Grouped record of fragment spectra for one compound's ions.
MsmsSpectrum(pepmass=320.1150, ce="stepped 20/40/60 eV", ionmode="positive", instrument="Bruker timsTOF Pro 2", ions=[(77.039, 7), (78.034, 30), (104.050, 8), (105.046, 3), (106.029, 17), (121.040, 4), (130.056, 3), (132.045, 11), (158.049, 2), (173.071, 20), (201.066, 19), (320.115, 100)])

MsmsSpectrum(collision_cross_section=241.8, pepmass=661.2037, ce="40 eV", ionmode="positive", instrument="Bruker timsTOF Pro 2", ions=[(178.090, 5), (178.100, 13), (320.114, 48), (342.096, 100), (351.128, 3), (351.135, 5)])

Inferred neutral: 319.1077 from 320.1150 as [M+H]+, 319.1072 from 661.2037 as [2M+Na]+
Question: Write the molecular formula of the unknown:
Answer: C17H13N5O2
Question: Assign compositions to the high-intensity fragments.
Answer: from the [M+H]+ precursor, 173.071 C10H9N2O+; 105.046 C6H5N2+; 78.034 C5H4N+
Question: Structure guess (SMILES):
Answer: Cc1noc2nc(C3CC3)cc(-c3nc(-c4ccccn4)no3)c12
